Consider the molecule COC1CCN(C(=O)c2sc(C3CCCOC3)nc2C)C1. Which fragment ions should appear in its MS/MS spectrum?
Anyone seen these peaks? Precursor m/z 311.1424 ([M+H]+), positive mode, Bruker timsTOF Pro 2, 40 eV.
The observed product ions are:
intense (> 30 %): 102.0917 [C5H12NO+] / 112.0219 [C5H6NS+] / 140.0168 [C6H6NOS+] / 164.0535 [C9H10NS+] / 182.0647 [C9H12NOS+] / 192.0485 [C10H10NOS+] / 210.0591 [C10H12NO2S+] / 311.1428 [C15H23N2O3S+] | moderate (5–30 %): 70.0654 [C4H8N+] / 71.0496 [C4H7O+] / 100.0396 [C4H6NO2+] / 100.0761 [C5H10NO+] / 111.0266 / 138.0914 / 152.0528 [C8H10NS+] / 166.0323 [C8H8NOS+] / 180.0484 [C9H10NOS+] / 227.0856 [C10H15N2O2S+] / 241.1009 [C11H17N2O2S+] / 293.1329 [C15H21N2O2S+]
CCS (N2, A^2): 175.4
